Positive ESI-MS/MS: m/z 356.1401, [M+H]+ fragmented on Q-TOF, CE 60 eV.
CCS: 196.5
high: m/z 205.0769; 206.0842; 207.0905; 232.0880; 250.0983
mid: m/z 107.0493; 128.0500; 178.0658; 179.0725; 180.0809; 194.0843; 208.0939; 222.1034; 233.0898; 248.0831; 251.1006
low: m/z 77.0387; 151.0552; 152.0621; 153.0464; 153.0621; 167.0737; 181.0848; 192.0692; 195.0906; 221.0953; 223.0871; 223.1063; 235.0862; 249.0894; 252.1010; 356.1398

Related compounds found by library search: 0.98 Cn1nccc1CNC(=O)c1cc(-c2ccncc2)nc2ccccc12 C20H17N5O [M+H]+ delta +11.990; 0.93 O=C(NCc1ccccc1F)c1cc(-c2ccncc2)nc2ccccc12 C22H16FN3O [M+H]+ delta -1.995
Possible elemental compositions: C22H17N3O2 (+2.1 ppm), C15H14FN9O (+6.4 ppm), C15H22FN5S2 (+7.8 ppm); 73 CHNOPSFCl formulas within 10 ppm
From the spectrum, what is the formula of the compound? C22H17N3O2
Q: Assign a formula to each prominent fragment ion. 250.0983 C15H12N3O+, 248.0831 C15H10N3O+, 232.0880 C15H10N3+, 222.1034 C14H12N3+, 206.0842 C14H10N2+, 205.0769 C14H9N2+, 128.0500 C9H6N+, 107.0493 C7H7O+
SMILES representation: n1c(-c2ccncc2)cc(C(=O)NCc2ccc(O)cc2)c2ccccc12
